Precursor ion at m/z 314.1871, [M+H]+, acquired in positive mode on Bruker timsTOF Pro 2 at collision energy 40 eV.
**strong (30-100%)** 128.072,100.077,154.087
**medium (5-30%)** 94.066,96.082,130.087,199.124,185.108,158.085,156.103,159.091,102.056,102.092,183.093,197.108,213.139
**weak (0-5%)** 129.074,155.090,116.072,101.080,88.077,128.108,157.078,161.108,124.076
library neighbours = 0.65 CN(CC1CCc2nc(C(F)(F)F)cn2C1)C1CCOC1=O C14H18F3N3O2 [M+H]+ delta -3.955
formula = C18H23N3O2
groups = ester, methoxy, tertiary amine, aniline nitrogen, benzene ring, pyridine, piperidine
name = methyl 2-{4-[(8-methylquinolin-5-yl)amino]piperidin-1-yl}acetate
smiles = COC(=O)CN1CCC(Nc2ccc(C)c3ncccc23)CC1
